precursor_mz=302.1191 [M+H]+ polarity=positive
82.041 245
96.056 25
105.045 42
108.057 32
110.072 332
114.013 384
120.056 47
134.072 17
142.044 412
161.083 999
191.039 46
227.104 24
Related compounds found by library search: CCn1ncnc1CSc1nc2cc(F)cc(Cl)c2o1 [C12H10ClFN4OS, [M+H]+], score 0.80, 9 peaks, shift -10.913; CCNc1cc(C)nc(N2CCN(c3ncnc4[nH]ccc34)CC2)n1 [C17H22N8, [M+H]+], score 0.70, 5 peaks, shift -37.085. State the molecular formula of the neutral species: C13H15N7S. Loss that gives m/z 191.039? C5H9N3. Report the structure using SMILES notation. C(C)n1ncnc1CSc1nnc(-c2cccnc2)n1C. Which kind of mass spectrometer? Bruker timsTOF Pro 2. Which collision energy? 40 eV. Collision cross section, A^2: 170.7.
